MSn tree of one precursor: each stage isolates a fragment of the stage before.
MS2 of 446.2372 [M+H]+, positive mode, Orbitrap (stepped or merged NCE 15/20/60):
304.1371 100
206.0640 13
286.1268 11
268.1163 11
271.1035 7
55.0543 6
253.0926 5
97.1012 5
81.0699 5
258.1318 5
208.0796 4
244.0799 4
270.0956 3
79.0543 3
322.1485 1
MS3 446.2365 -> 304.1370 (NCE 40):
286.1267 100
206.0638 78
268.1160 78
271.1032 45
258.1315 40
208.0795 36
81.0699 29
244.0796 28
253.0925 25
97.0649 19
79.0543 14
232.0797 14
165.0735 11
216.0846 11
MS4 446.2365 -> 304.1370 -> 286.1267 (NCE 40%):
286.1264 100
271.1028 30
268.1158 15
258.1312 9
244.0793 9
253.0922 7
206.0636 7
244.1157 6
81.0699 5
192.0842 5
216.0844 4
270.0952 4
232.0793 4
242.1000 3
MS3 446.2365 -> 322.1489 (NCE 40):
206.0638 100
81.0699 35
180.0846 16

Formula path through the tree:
C25H36NO4S+ -(C8H14O2)-> C17H22NO2S+ -(H2O)-> C17H20NOS+
C25H36NO4S+ -(C8H12O)-> C17H24NO3S+
{"formula": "C25H35NO4S", "class": "Thiophene carboxylic acids and derivatives", "smiles": "CC1CCC(C(=O)N(c2cc(C#CC(C)(C)C)sc2C(=O)O)C2CCC(O)CC2)CC1", "name": "Lomibuvir"}
